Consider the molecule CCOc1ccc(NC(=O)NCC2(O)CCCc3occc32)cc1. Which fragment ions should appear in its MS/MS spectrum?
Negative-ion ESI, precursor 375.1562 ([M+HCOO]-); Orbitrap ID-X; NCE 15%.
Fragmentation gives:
329.1498 (100) 192.0658 (91) 44.9977 (41) 375.1555 (3)
